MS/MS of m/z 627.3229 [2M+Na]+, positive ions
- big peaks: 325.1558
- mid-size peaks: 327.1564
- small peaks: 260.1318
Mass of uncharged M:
302.1664
Candidate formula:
C14H26N2O3S
Proposed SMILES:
S(C)(=O)(=O)N(C)CC(=O)N1CCC2(CCCCCC2)C1
Instrument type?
Bruker timsTOF Pro 2
Which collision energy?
60 eV
CCS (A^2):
253.6
